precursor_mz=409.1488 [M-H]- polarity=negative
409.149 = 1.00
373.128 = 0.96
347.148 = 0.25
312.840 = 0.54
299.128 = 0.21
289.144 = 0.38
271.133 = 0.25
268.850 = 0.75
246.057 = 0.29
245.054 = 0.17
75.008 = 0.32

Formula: C20H26O9
Np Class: Terpenoids > Triterpenoids
Name: Bruceine D
Smiles: CC12C(O)C(=O)C=C(C)C1CC1OC(=O)C(O)C3(O)C4(C)OCC13C2C(O)C4O
Main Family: Simaroubaceae
Instrument: Orbitrap ID-X
Collision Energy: NCE 30%
